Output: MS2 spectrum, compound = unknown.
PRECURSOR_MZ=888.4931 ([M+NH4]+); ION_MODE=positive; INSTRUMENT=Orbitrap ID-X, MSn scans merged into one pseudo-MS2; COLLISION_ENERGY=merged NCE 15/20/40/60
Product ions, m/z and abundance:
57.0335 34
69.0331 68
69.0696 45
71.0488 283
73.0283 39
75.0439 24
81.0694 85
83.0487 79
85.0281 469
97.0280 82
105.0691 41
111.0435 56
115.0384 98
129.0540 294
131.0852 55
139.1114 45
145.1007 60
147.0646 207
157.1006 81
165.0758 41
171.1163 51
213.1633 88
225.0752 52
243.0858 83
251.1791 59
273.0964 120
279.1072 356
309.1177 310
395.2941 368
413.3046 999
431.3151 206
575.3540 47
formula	C44H70O17
rdbe	10
class	Lipids and lipid-like molecules / Steroids and steroid derivatives
groups	alcohol, glycoside, steroid-type tetracycle
smiles	O1C(CO)C(OC2OC(CO)C(O)C2O)C(O)C(OC2OC(C)C(O)C(O)C2O)C1OC1CCC2(C)C(=CCC3C2CCC2(C)C3CC3OC4(CCC(C)CO4)C(C)C32O)C1
name	PolyphyllinH
main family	Melanthiaceae
